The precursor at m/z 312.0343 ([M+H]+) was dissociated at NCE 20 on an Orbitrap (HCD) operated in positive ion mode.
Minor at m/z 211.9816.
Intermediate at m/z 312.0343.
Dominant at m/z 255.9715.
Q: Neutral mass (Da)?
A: 311.0269
Q: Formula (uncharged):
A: C12H14BrN3O2
Q: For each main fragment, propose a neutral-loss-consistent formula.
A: 255.9715 C8H7BrN3O2+
Q: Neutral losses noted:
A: C4H8 (butene) to 255.9715
Q: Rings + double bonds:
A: 7
Q: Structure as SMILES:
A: c12cn[nH]c1cc(Br)c(NC(=O)OC(C)(C)C)c2
